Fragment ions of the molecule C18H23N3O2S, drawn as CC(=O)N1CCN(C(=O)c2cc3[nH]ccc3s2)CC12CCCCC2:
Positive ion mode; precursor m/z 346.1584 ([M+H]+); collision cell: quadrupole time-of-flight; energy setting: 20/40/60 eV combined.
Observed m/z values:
78.0343   35 = C5H4N+, 94.9955   39, 122.0062   311 = C6H4NS+, 150.0011   999 = C7H4NOS+, 179.1546   145 = C11H19N2+, 252.0807   40 = C11H14N3O2S+, 261.1065   34 = C14H17N2OS+, 346.1586   95 = C18H24N3O2S+
Ion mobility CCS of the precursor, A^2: 182.2
